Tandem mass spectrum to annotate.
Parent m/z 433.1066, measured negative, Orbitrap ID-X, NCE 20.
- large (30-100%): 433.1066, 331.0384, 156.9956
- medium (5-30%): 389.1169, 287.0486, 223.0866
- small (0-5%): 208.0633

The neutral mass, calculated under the [M-H]- assumption, is 433.1066 + 1.0073 = 434.1139 Da.
Formula: C20H22N2O7S, -2.1 ppm, RDBE 11 (one of 140 candidates at 5 ppm).
Fragment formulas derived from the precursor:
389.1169 C19H21N2O5S-, loss of carbon dioxide (CO2)
331.0384 C15H11N2O5S-, loss of C5H10O2
287.0486 C14H11N2O3S-, loss of C6H10O4
156.9956 C6H5O3S-, loss of C14H16N2O4
For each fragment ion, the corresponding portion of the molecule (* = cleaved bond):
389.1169 *CNC(=O)c1ccccc1NS(=O)(=O)c1ccc(OC(=O)C(C)(C)C)cc1
331.0384 *c1ccc(S(=O)(=O)Nc2ccccc2C(=O)NCC(=O)O)cc1
287.0486 *CNC(=O)c1ccccc1NS(=O)(=O)c1ccc(*)cc1
156.9956 *Oc1ccc(S(*)(=O)=O)cc1
Matched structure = Sivelestat, C20H22N2O7S, CC(C)(C)C(=O)Oc1ccc(S(=O)(=O)Nc2ccccc2C(=O)NCC(=O)O)cc1
